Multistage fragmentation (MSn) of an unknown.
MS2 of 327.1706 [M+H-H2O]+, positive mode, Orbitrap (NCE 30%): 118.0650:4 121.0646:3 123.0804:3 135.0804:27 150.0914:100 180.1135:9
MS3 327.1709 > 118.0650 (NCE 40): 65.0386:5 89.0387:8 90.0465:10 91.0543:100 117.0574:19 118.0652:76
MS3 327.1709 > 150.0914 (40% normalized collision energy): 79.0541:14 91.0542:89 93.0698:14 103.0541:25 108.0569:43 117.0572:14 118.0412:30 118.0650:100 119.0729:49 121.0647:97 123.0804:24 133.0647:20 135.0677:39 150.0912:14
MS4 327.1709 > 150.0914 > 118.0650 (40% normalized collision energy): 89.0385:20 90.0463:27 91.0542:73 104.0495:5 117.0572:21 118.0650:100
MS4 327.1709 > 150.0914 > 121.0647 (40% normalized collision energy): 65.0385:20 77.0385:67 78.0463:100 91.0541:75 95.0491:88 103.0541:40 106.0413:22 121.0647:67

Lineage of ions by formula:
C19H23N2O3+ -(C11H15NO3)-> C8H8N+
C19H23N2O3+ -(C10H11NO2)-> C9H12NO+ -(CH4O)-> C8H8N+
C19H23N2O3+ -(C10H11NO2)-> C9H12NO+ -(CH3N)-> C8H9O+
Question: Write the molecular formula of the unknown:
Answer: C19H24N2O4
Question: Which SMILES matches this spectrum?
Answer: CC(NC(=O)NCC(O)c1cccc(OC)c1)c1cccc(OC)c1
